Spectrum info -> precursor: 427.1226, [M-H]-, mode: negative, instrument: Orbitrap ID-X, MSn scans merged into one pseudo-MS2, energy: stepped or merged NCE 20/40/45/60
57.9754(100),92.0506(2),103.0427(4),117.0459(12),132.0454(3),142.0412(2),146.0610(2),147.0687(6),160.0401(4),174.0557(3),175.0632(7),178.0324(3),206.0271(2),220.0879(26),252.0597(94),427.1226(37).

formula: C24H20N4O2S
smiles: CC(=O)Nc1ccc(C(=O)CSc2nnc(-c3ccccc3)n2-c2ccccc2)cc1
